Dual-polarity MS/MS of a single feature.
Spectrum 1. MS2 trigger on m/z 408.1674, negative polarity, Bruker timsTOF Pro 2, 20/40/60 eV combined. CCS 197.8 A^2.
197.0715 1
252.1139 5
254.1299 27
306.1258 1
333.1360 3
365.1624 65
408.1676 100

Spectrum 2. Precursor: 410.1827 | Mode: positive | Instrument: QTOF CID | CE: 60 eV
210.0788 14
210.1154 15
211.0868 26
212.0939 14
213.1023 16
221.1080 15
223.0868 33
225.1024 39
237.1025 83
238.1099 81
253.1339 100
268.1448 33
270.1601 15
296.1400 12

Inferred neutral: 409.1747 from 408.1674 as [M-H]-; 409.1754 from 410.1827 as [M+H]+
What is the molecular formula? C21H23N5O4
What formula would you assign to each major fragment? from the [M+H]+ precursor, 268.1448 C16H18N3O+; 253.1339 C16H17N2O+; 237.1025 C15H13N2O+; 225.1024 C14H13N2O+; 223.0868 C14H11N2O+
Propose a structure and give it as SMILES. COc1ccccc1-c1ccnc(C2CCN(C(=O)CC3NC(=O)NC3=O)CC2)n1
